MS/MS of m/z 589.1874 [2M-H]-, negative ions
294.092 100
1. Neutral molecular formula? C15H18ClNO3
2. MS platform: Bruker timsTOF Pro 2
3. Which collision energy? 20 eV
4. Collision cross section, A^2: 224.0
